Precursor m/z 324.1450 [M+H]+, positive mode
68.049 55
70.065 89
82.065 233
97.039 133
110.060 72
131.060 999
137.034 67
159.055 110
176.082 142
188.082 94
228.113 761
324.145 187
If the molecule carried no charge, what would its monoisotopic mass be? 323.1382. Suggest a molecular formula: C17H17N5O2. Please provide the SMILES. O=C(Cn1cnc2ccccc21)N1CCC(Oc2cnccn2)C1. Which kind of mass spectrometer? Orbitrap ID-X. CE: NCE 45%.
